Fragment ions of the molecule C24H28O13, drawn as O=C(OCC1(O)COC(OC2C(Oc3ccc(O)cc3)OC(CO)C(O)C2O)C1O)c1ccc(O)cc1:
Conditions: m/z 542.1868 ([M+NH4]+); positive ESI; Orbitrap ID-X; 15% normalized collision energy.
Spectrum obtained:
[97.0285:0.61] [217.0499:0.49] [235.0604:1.00] [253.0708:0.40] [415.1236:0.02]
